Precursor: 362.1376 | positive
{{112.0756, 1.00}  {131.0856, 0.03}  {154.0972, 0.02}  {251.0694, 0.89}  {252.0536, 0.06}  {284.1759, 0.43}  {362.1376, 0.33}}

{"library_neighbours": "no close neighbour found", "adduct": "[M+H]+", "formula": "C17H20ClN5O2", "groups": "amide; lactam; pyridine; pyrazole; aryl chloride", "smiles": "Cc1cc(C)n(-c2ccc(Cl)c(C(=O)NC3CCN(C)C(=O)C3)n2)n1", "instrument": "Orbitrap ID-X", "collision_energy": "NCE 20"}
